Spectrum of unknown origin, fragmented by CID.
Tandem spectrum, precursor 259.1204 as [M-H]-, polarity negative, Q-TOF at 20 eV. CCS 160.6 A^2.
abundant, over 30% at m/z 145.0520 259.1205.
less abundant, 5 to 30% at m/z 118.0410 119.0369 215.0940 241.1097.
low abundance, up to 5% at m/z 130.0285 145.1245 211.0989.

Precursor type [M-H]-; M(neutral) = 259.1204 + 1.0073 = 260.1277 Da.
How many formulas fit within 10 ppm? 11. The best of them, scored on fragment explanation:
C13H16N4O2 +1.3 ppm, 99%
C11H21N2O3P -5.0 ppm, 98%
C12H21ClN2O2 -5.7 ppm, 98%
C12H20O6 +6.5 ppm, 94%
Equal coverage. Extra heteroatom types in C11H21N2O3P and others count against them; C13H16N4O2 stands (+1.3 ppm, RDBE 8).
Peak-by-peak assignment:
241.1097 C13H13N4O-, loss of water (H2O)
215.0940 C11H11N4O-, loss of C2H4O
145.0520 C7H5N4-, loss of C6H10O2
119.0369 C5H3N4-, loss of C8H12O2
118.0410 C6H4N3-, loss of C7H11NO2
Annotation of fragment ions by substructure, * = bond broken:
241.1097 *C1CC(Nc2cnc(C#N)cn2)C12CCOCC2
145.0520 *CC(*)Nc1cnc(C#N)cn1
119.0369 *Nc1cnc(C#N)cn1
Solution: 5-{[(1R,3R)-3-hydroxy-7-oxaspiro[3.5]nonan-1-yl]amino}pyrazine-2-carbonitrile (C13H16N4O2), SMILES N#Cc1cnc(NC2CC(O)C23CCOCC3)cn1.
